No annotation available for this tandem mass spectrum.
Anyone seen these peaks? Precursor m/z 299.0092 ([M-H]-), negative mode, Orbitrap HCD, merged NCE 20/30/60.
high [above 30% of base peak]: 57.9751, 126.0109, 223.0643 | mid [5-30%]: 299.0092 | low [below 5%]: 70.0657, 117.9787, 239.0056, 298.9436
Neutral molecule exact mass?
300.0158
Precursor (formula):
C12H12ClN2OS2-
What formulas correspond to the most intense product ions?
239.0056 C10H8ClN2OS-, 117.9787 C3H4NS2-
Fragment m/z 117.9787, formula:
C3H4NS2-
Precursor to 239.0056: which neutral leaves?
C2H4S
What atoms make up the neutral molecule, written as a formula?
C12H13ClN2OS2
Rings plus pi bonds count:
7
What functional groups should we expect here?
amide, thioether, benzene ring, aryl chloride
Which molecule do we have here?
N-(2-chlorophenyl)-3-(4,5-dihydro-1,3-thiazol-2-ylsulfanyl)propanamide
What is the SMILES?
S(CCC(=O)Nc1ccccc1Cl)C1=NCCS1
